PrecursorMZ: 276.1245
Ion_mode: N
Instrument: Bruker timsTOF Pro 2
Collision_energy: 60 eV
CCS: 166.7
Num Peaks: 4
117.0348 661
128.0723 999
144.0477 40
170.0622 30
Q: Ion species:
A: [M-H]-
Q: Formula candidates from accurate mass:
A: C15H19NO4 (+1.3 ppm), C12H20FNO5 (-2.8 ppm), C8H16F5N5 (-2.9 ppm), C10H20ClN5O2 (+4.4 ppm), C6H18F3N7S (+7.7 ppm); 14 CHNOPSFCl formulas within 10 ppm
Q: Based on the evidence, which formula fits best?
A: C15H19NO4
Q: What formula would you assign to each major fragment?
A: 144.0477 C9H6NO-; 128.0723 C6H10NO2-; 117.0348 C8H5O-
Q: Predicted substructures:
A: carboxylic acid; amide; methoxy; benzene ring; piperidine
Q: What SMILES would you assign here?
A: COC(C(=O)N1CCCCC1C(=O)O)c1ccccc1
